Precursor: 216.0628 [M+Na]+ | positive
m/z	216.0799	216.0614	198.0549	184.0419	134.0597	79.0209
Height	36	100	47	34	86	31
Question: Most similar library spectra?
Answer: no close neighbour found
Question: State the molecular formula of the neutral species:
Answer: C10H11NO3
Question: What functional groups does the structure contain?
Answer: carboxylic acid, amide, benzene ring
Question: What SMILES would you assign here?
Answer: CC(=O)N(C)c1ccccc1C(=O)O
Question: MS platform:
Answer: Orbitrap ID-X
Question: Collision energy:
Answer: NCE 20%
